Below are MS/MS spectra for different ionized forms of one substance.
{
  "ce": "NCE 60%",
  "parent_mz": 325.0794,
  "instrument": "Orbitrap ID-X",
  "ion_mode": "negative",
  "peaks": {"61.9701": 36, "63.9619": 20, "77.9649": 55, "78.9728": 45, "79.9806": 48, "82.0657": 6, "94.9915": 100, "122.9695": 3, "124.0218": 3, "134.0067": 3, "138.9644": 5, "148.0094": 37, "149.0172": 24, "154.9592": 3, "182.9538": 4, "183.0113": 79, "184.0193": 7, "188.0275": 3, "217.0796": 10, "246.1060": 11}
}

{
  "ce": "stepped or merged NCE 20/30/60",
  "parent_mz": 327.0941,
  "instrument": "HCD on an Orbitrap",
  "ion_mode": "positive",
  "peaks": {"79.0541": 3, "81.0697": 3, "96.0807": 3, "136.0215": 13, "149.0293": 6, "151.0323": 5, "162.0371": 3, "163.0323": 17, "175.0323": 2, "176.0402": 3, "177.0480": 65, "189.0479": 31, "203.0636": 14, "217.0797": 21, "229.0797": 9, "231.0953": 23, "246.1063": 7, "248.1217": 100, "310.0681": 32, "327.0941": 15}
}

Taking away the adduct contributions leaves 326.0867 from 325.0794 as [M-H]-, 326.0868 from 327.0941 as [M+H]+.
formula	C13H18N4O2S2
fragments	from the [M+H]+ precursor, 310.0681 C13H16N3O2S2+, 248.1217 C13H18N3S+, 231.0953 C13H15N2S+, 189.0479 C10H9N2S+, 177.0480 C9H9N2S+
smiles	NS(=O)(=O)NCC1CCCN(c2nc3ccccc3s2)C1
